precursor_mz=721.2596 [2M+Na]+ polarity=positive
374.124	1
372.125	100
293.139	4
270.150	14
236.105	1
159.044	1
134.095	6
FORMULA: C18H23NO4S
FRAGMENTS: 372.125 C18H23NNaO4S+; 134.095 C7H13NNa+
SMILES: CCC1CCCCN1C(=O)c1oc2ccccc2c1CS(C)(=O)=O
INSTRUMENT: Bruker timsTOF Pro 2
COLLISION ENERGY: 60 eV
CCS: 256.4
